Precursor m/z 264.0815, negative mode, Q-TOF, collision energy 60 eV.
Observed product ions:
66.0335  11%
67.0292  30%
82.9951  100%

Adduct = [M-H]-
Formula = C12H15N3O2S
Smiles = CN(CCn1cccn1)Cc1ccsc1C(=O)O
Name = 3-({methyl[2-(1H-pyrazol-1-yl)ethyl]amino}methyl)thiophene-2-carboxylic acid
